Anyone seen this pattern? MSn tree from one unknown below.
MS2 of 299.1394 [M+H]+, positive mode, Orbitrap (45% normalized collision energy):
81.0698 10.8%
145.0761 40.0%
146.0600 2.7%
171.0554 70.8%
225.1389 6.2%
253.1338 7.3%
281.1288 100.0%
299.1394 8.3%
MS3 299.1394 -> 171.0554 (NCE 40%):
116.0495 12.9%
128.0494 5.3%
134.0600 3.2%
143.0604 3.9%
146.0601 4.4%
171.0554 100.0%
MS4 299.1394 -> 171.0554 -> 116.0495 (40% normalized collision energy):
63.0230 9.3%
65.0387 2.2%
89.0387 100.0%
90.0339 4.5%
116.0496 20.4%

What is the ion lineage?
C17H19N2O3+ -(C7H12O2)-> C10H7N2O+ -(C2HNO)-> C8H6N+
Based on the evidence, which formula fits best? C17H18N2O3
Structure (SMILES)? O=C(O)C1CCCCC1C(=O)Nc1cnc2ccccc2c1
